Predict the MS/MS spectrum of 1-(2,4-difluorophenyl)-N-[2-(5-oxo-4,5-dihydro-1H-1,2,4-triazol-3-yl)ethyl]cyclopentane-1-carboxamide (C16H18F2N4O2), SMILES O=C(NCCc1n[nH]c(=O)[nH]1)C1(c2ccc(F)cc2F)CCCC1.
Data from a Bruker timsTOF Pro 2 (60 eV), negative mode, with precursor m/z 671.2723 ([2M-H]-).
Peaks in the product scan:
{"peaks": {"110.036": 5, "137.046": 2, "204.083": 79, "262.100": 4, "315.126": 100}}
